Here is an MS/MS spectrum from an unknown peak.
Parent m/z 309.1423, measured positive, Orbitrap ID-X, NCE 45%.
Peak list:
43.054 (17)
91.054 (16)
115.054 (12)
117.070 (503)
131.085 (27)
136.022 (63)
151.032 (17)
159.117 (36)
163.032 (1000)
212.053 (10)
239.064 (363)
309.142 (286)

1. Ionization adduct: [M+H]+
2. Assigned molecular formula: C19H20N2S
3. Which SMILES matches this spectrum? CC(C)C1CN2C(=NC1c1ccccc1)Sc1ccccc12
